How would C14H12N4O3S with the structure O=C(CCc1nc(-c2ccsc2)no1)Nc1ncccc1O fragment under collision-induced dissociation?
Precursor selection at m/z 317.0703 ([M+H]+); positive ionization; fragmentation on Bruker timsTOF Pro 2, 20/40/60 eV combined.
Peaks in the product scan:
strong (>30%): 111.056 [C5H7N2O+] 147.056 [C8H7N2O+] 165.067 [C8H9N2O2+] 179.028 [C8H7N2OS+] 207.023 [C9H7N2O2S+] 317.071 [C14H13N4O3S+]
medium (5-30%): 136.022 193.062
